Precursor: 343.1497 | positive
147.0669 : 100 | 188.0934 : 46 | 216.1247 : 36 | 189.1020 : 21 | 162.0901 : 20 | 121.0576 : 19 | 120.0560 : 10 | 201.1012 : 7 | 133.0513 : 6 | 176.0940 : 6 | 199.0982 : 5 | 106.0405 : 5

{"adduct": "[M+H]+", "formula": "C14H17F3N6O", "rdbe": "8", "smiles": "Cc1nc(N2CCCC2C(=O)NCC(F)(F)F)c2cnn(C)c2n1", "instrument": "Bruker timsTOF Pro 2", "collision_energy": "60 eV", "ccs": "173.6"}
